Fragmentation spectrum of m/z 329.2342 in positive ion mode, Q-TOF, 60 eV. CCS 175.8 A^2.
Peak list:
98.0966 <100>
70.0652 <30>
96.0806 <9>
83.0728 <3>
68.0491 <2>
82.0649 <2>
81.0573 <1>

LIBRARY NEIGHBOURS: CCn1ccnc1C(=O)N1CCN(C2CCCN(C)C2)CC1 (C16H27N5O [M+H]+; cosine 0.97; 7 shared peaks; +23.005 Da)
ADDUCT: [M+H]+
NEUTRAL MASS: 328.2263
CANDIDATE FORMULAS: C11H30ClFN8 (+1.0 ppm), C19H28N4O (+1.9 ppm), C12H25FN10 (+6.6 ppm); 13 CHNOPSFCl formulas within 10 ppm
FORMULA: C19H28N4O
RDBE: 8
SMILES: C1(N2CCN(CCOc3ccccc3C#N)CC2)CCCN(C)C1
